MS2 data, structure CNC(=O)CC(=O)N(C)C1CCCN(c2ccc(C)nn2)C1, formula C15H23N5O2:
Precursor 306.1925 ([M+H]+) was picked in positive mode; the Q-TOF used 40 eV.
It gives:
207.161 12
176.119 100
148.088 14
134.072 4
122.072 19
